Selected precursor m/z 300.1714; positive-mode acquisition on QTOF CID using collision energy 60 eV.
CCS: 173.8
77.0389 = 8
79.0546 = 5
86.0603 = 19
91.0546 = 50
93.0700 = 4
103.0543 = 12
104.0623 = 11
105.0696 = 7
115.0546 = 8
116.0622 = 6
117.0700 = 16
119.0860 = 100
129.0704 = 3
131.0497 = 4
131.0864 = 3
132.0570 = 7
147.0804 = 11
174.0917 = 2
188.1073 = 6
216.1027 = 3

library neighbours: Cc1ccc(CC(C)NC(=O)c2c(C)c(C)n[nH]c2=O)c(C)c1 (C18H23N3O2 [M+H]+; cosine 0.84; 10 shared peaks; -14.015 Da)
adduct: [M+H]+
formula: C17H21N3O2
fragments: 119.0860 C9H11+; 117.0700 C9H9+; 103.0543 C8H7+; 91.0546 C7H7+; 86.0603 C4H8NO+
diagnostic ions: 91.0546 = benzyl/tropylium; 77.0389 = phenyl
name: N,5,6-trimethyl-N-[2-(1H-pyrazol-1-yl)ethyl]-2,3-dihydro-1-benzofuran-2-carboxamide
smiles: Cc1cc2c(cc1C)OC(C(=O)N(C)CCn1cccn1)C2
